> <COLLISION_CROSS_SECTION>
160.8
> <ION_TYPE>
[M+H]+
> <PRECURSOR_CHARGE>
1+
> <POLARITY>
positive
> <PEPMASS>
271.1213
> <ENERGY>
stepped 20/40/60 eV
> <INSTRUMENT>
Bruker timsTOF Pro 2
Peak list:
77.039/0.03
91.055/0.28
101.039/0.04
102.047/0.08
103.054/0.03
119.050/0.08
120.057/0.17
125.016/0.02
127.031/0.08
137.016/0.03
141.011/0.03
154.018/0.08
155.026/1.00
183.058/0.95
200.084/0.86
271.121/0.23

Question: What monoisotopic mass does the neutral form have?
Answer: 270.1135
Question: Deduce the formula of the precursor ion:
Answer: C13H20ClN2O2+
Question: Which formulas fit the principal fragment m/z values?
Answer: 200.084 C10H15ClNO+, 183.058 C10H12ClO+, 155.026 C8H8ClO+, 154.018 C8H7ClO+, 91.055 C7H7+
Question: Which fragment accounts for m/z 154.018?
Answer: C8H7ClO+
Question: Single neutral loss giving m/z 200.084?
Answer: C3H5NO
Question: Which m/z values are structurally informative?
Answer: 91.055 = benzyl/tropylium
Question: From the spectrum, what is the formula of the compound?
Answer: C13H19ClN2O2
Question: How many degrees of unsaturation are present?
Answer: 5
Question: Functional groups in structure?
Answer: amide, secondary amine, benzene ring, aryl chloride
Question: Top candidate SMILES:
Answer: CCOc1ccc(Cl)cc1CCNC(=O)CNC
